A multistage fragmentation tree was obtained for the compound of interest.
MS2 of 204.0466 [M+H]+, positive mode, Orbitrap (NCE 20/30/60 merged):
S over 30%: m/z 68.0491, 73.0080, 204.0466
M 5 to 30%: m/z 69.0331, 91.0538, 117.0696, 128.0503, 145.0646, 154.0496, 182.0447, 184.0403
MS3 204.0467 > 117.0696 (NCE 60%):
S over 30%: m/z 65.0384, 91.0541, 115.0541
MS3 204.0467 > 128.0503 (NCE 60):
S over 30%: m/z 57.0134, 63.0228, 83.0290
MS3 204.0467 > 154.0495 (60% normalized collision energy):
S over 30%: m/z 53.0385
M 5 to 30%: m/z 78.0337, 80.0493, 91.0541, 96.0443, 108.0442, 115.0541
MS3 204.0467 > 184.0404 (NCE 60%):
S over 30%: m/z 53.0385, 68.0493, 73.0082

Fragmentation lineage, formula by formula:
C8H8F2NO3+ -(C2HFO2)-> C6H7FNO+
C8H8F2NO3+ -(CF2)-> C7H8NO3+
C8H8F2NO3+ -(FH)-> C8H7FNO3+
FORMULA	C8H7F2NO3
SMILES	n1c(C2CC2)oc(C(=O)O)c1C(F)F
